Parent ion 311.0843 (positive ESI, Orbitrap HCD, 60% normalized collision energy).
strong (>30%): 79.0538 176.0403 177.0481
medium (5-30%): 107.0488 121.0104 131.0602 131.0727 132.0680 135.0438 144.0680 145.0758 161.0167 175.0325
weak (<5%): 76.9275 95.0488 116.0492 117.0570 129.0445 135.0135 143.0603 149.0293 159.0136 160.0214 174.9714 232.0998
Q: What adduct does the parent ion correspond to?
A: [M+H]+
Q: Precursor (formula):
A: C17H15N2O2S+
Q: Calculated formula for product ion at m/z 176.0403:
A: C9H8N2S+
Q: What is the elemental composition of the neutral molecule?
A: C17H14N2O2S
Q: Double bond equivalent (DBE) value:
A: 12
Q: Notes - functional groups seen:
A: carboxylic acid; thioether; benzene ring
Q: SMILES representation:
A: Cc1nnc(SC(C(=O)O)c2ccccc2)c2ccccc12
